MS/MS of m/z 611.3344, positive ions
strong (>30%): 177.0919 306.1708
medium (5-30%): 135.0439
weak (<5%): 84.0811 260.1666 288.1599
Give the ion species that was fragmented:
[2M+H]+
Exact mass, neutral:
305.1627
Neutral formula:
C17H23NO4
Assign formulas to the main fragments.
306.1708 C17H24NO4+; 177.0919 C11H13O2+; 135.0439 C8H7O2+; 84.0811 C5H10N+
Any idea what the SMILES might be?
CC(C)OCc1ccc(C(=O)N2CCCCC2C(=O)O)cc1
MS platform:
Bruker timsTOF Pro 2
Collision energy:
20/40/60 eV combined
Collision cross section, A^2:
242.8
